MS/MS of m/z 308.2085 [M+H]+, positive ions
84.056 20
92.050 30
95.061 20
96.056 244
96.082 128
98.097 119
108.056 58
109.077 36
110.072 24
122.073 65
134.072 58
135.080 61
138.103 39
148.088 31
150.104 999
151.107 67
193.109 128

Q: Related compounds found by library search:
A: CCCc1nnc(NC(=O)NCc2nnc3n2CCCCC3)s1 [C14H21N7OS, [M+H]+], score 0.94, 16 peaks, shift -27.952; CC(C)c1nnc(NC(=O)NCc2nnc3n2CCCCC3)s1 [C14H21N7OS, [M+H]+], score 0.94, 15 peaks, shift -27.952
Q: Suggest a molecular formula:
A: C15H25N5O2
Q: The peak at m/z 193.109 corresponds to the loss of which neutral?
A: C6H13NO
Q: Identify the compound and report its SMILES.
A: CC1(O)CCCN(C(=O)NCc2nnc3n2CCCCC3)C1
Q: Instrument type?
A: Bruker timsTOF Pro 2
Q: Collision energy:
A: 60 eV
Q: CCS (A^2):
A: 173.1
